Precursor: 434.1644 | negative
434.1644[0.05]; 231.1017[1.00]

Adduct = [M-H]-
Candidate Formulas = C17H28Cl2FN7O (+0.1 ppm), C22H29NO6S (+0.3 ppm), C12H31Cl2N9O2S (+4.2 ppm); 81 CHNOPSFCl formulas within 5 ppm
Formula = C22H29NO6S
Groups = carboxylic acid; amide; thioether; benzene ring
Name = EiM07-16990
Smiles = CCCCc1cc(=O)oc2c(C)c(OC(C)C(=O)NC(CCSC)C(=O)O)ccc12
Instrument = Orbitrap ID-X
Collision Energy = 20% (normalized)
